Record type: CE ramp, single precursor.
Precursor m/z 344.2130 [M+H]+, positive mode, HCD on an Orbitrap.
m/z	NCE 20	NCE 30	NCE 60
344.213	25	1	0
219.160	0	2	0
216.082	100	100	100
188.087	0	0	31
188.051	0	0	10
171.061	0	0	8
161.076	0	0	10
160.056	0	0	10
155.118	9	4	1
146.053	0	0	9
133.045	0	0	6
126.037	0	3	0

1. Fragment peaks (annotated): 216.082 C13H11FNO+; 188.087 C12H11FN+; 188.051 C11H7FNO+; 160.056 C10H7FN+
2. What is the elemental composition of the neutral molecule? C20H26FN3O
3. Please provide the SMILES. CCCN1CCN(C(=O)c2cc(-c3ccc(F)cc3)cn2CC)CC1
4. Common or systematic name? 1-[1-ETHYL-4-(4-FLUOROPHENYL)-1H-PYRROLE-2-CARBONYL]-4-PROPYLPIPERAZINE
